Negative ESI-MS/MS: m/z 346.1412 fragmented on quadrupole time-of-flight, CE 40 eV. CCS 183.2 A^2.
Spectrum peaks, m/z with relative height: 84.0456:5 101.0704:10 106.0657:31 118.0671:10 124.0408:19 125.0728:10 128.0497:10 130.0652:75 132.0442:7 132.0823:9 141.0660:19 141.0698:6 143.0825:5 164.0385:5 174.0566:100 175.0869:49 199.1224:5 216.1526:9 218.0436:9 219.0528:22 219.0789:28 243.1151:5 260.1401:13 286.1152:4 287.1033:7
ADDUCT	[M-H]-
NEUTRAL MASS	347.1481
PRECURSOR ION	C17H20N3O5-
FRAGMENTS	219.0789 C11H11N2O3-, 219.0528 C11H9NO4-, 175.0869 C10H11N2O-, 174.0566 C10H8NO2-, 141.0660 C6H9N2O2-, 130.0652 C9H8N-, 124.0408 C6H6NO2-, 106.0657 C7H8N-
FORMULA	C17H21N3O5
RDBE	9
GROUPS	carboxylic acid; amide; lactam; benzene ring
SMILES	CC(=O)NC(C)(C)C(=O)NC1CCc2cc(C(=O)O)ccc2NC1=O
